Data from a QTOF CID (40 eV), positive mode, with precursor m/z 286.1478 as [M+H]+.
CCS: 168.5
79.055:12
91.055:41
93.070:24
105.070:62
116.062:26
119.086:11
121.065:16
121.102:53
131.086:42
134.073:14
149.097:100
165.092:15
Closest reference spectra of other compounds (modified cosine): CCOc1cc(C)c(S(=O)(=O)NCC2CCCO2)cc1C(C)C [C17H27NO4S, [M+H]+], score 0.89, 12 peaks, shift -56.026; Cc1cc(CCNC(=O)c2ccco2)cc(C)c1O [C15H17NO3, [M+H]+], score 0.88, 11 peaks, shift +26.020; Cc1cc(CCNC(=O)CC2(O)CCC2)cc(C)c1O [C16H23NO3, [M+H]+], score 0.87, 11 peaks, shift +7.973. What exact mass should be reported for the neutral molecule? 285.1399. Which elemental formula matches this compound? C14H23NO3S. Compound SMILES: CCOc1cc(C)c(S(=O)(=O)N(C)C)cc1C(C)C. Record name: 4-ethoxy-N,N,2-trimethyl-5-(propan-2-yl)benzene-1-sulfonamide.
